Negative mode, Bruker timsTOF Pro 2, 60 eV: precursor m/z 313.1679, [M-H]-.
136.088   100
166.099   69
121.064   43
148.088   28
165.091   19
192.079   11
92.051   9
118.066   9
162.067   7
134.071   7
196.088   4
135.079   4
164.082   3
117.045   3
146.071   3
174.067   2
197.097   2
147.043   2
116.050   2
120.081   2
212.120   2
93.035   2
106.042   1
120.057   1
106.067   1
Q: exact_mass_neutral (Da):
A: 314.1743
Q: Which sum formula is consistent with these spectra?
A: C17H22N4O2
Q: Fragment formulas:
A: 192.079 C9H10N3O2-; 166.099 C8H12N3O-; 148.088 C8H10N3-; 136.088 C7H10N3-; 92.051 C6H6N-
Q: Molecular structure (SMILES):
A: CCN(C(=O)Cc1nnc(C2CCOCC2)[nH]1)c1ccccc1
Q: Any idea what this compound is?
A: N-ethyl-2-[5-(oxan-4-yl)-4H-1,2,4-triazol-3-yl]-N-phenylacetamide
